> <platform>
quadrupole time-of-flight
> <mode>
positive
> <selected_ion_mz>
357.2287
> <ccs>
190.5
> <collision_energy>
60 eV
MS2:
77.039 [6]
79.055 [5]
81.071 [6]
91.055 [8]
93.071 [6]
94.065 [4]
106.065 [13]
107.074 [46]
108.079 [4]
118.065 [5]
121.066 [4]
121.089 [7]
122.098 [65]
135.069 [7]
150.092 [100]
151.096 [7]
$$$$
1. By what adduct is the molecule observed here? [M+H]+
2. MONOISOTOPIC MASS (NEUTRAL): 356.2212
3. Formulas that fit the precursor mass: C12H30ClFN8O (-0.3 ppm), C20H28N4O2 (+0.6 ppm), C17H29FN4O3 (-2.7 ppm), C13H25FN10O (+4.9 ppm); 33 CHNOPSFCl formulas within 10 ppm
4. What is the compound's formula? C20H28N4O2
5. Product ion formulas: 150.092 C9H12NO+; 122.098 C8H12N+; 107.074 C7H9N+; 106.065 C7H8N+; 91.055 C7H7+
6. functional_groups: methoxy, tertiary amine, pyridine, pyrrolidine
7. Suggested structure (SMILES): CCc1nnc(C23CCCC2CN(Cc2c(C)cc(OC)nc2C)C3)o1
